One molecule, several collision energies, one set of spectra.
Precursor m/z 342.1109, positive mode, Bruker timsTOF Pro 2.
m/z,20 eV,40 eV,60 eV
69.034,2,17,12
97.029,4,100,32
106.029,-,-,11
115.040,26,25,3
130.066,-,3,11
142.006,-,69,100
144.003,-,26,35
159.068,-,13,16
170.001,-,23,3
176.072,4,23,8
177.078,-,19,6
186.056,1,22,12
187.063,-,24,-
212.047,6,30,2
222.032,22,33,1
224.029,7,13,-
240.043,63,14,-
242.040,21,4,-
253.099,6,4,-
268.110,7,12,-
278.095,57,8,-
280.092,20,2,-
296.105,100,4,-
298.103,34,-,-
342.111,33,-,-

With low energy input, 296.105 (C15H19ClNO3+) is the prominent product ion; with high energy input, 142.006 (C6H5ClNO+) is.
ADDUCT: [M+H]+
FRAGMENTS: 296.105 C15H19ClNO3+, 278.095 C15H17ClNO2+, 268.110 C14H19ClNO2+, 240.043 C11H11ClNO3+, 222.032 C11H9ClNO2+, 212.047 C10H11ClNO2+, 187.063 C11H9NO2+, 186.056 C11H8NO2+
FORMULA: C16H20ClNO5
SMILES: CC(C)COc1ccc(NC(=O)C2(C(=O)O)CCCO2)cc1Cl
